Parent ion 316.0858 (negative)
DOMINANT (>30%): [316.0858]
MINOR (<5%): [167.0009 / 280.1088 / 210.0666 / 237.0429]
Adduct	[M-H]-
Formula	C16H16ClN3O2
Smiles	CCCC(=O)Nc1ccc(Cl)c(NC(=O)c2ccncc2)c1
Instrument	Orbitrap ID-X
Collision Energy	merged NCE 20/30/60
